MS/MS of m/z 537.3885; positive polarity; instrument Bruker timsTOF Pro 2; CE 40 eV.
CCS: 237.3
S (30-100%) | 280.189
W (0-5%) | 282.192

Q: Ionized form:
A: [2M+Na]+
Q: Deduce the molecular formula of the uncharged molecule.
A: C14H27NO3
